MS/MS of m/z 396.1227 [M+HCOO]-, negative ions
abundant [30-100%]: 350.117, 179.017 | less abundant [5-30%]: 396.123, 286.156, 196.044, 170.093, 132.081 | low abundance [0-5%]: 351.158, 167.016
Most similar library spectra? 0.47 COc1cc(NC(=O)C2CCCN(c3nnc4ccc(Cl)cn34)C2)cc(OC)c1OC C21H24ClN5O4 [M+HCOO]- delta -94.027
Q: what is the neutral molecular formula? C16H21N3O4S
Structure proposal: C1CCN(C)C(=O)C1NC(=O)NCC1CS(=O)(=O)c2ccccc21
Compound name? 3-[(1,1-dioxo-2,3-dihydro-1lambda6-benzothiophen-3-yl)methyl]-1-(1-methyl-2-oxopiperidin-3-yl)urea
Instrument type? Bruker timsTOF Pro 2
CE: 20 eV
CCS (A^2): 202.7
